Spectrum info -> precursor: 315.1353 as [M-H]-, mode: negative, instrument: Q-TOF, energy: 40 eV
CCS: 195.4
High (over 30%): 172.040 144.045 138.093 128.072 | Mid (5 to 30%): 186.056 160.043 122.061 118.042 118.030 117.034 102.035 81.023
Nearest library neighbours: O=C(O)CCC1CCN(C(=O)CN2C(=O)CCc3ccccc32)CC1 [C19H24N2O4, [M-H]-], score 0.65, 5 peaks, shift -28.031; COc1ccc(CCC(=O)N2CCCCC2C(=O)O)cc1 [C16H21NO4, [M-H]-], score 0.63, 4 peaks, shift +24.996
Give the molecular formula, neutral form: C17H20N2O4
Assign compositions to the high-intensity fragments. 186.056 C11H8NO2-, 172.040 C10H6NO2-, 144.045 C9H6NO-, 128.072 C6H10NO2-, 122.061 C7H8NO-, 118.030 C7H4NO-, 81.023 C4H3NO-
Total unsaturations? 9
Functional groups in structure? carboxylic acid, methoxy, tertiary amine, benzene ring, pyrrolidine
Exam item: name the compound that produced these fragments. 1-{[3-(4-methoxyphenyl)-1,2-oxazol-5-yl]methyl}-2-methylpyrrolidine-2-carboxylic acid
Canonical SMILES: COc1ccc(-c2cc(CN3CCCC3(C)C(=O)O)on2)cc1
